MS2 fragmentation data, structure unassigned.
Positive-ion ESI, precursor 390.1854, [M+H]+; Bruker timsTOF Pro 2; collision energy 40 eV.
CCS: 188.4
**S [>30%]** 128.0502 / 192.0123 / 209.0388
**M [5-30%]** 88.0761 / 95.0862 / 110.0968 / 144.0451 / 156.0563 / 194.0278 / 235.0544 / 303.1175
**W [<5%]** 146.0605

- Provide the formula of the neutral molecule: C20H27N3O3S
- Any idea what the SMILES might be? CC(NS(=O)(=O)c1cccc2cnccc12)C1(N2CCOCC2)CCCC1
